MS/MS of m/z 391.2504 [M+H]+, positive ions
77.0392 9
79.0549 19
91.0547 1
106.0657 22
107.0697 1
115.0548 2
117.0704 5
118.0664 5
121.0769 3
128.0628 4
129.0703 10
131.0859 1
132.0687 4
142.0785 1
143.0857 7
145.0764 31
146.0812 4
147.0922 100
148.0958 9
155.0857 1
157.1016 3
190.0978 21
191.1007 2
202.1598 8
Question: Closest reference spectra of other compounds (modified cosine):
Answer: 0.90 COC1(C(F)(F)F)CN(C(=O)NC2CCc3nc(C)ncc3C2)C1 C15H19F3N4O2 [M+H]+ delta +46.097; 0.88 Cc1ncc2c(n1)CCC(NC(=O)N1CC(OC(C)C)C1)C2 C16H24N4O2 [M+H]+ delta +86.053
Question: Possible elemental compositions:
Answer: C24H30N4O (+3.0 ppm), C16H34N6O3S (+4.6 ppm), C18H32F6N2 (-9.9 ppm); 40 CHNOPSFCl formulas within 10 ppm
Question: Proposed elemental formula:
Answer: C24H30N4O
Question: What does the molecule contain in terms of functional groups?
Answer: urea, benzene ring, piperidine, pyrimidine
Question: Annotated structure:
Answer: Cc1ncc2c(n1)CCCC2NC(=O)N1CCC2(CCc3ccccc3C2)CC1
Question: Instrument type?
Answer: Bruker timsTOF Pro 2
Question: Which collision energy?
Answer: 60 eV
